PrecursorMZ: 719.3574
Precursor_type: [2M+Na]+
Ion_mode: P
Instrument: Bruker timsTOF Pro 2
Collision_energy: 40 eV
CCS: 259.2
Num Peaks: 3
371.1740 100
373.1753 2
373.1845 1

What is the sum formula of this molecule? C22H24N2O2
Annotate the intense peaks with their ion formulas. 371.1740 C22H24N2NaO2+
How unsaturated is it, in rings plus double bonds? 12
